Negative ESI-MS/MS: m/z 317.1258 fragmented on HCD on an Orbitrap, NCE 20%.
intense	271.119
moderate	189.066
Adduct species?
[M+HCOO]-
Which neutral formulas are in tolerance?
C14H16N4O2 (+1.0 ppm), C10H21FO7 (+1.7 ppm), C9H19F3N4S (-2.4 ppm); 9 CHNOPSFCl formulas within 5 ppm
Assigned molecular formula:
C14H16N4O2
Deduce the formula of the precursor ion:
C15H17N4O4-
Elucidated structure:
CNC(=O)c1ccc(C)c(NC(=O)c2ccnn2C)c1
Structure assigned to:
1-methyl-N-[2-methyl-5-(methylcarbamoyl)phenyl]-1H-pyrazole-5-carboxamide
